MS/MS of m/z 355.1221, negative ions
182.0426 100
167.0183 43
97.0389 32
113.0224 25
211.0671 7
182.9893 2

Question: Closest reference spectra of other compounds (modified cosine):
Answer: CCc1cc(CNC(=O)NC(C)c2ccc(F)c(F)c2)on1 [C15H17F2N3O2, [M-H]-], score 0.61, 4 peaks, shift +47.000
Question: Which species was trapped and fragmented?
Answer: [M+HCOO]-
Question: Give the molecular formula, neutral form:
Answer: C14H16F2N4O2
Question: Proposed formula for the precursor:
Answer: C15H17F2N4O4-
Question: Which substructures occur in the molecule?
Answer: urea, benzene ring, aryl fluoride
Question: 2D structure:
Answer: Cc1noc(CCNC(=O)NC(C)c2ccc(F)c(F)c2)n1
Question: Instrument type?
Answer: Bruker timsTOF Pro 2
Question: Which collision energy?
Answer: 40 eV
Question: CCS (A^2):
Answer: 185.7
